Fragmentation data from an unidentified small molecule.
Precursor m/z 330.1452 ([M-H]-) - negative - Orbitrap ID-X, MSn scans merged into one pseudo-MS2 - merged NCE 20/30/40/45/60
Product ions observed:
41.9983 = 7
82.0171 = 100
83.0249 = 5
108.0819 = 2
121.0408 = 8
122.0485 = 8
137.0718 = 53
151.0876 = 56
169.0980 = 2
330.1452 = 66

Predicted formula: C17H21N3O4. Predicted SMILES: COc1cc(NC(=O)Cn2cnc(C(C)C)cc2=O)cc(OC)c1.
